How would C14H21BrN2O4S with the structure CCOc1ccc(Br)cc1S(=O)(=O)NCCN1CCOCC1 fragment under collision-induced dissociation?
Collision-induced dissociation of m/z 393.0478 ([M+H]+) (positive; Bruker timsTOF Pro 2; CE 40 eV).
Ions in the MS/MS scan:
# High (>30%)
114.0916 [C6H12NO+]
# Mid (5-30%)
218.9115 [C6H4BrO2S+], 100.0755 [C5H10NO+], 84.0809 [C5H10N+], 70.0649 [C4H8N+]
# Low (<5%)
393.0475 [C14H22BrN2O4S+], 305.9785 [C10H13BrNO3S+], 190.9182 [C5H4BrOS+], 88.0755 [C4H10NO+], 86.0958 [C5H12N+]
